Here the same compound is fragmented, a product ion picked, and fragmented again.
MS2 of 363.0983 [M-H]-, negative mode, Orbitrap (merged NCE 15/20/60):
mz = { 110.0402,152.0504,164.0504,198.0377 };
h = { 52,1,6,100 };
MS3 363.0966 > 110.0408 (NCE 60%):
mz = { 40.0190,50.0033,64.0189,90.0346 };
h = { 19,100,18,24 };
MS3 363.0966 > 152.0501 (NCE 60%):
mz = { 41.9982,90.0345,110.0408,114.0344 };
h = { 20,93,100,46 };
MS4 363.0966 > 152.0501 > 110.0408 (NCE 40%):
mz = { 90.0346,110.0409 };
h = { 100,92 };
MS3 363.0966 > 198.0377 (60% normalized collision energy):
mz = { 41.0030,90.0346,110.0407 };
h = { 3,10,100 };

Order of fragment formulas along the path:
C18H17F2N2O2S- -(C12H12FNO2S)-> C6H5FN-
- Empirical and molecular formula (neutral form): C18H18F2N2O2S
- Putative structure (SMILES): O=C(CCSCCC(=O)Nc1cccc(F)c1)Nc1cccc(F)c1
